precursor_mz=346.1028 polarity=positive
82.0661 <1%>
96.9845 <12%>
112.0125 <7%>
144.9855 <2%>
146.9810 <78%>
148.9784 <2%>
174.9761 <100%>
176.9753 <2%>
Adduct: [M+H]+
Candidate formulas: C12H19F4N3S2 (-0.4 ppm), C16H18ClF2NO3 (+3.5 ppm), C14H20ClF4NS (+4.1 ppm), C14H14F3N3O4 (+5.5 ppm), C11H17Cl2N9 (-8.3 ppm); 82 CHNOPSFCl formulas within 10 ppm
Empirical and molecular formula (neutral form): C16H18ClF2NO3
Note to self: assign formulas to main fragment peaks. 174.9761 C7H2ClF2O+, 146.9810 C6H2ClF2+, 112.0125 C6H2F2+
Resolved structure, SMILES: CCOC(=O)CC1CCN(C(=O)c2cc(F)c(Cl)cc2F)CC1
Instrument: Bruker timsTOF Pro 2
Which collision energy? 60 eV
CCS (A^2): 181.4
